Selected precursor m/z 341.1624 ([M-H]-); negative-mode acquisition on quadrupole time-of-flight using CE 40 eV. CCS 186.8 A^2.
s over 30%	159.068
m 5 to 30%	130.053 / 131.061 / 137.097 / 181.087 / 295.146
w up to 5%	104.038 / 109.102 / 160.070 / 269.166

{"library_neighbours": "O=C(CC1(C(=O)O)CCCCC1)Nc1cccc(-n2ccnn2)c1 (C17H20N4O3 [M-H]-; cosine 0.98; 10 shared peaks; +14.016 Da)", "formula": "C18H22N4O3", "fragments": "181.087 C10H13O3-; 159.068 C8H7N4-; 137.097 C9H13O-", "smiles": "c1c(NC(=O)CC2(C(=O)O)CCCCCC2)cccc1-n1ccnn1", "name": "1-({[3-(1H-1,2,3-triazol-1-yl)phenyl]carbamoyl}methyl)cycloheptane-1-carboxylic acid"}
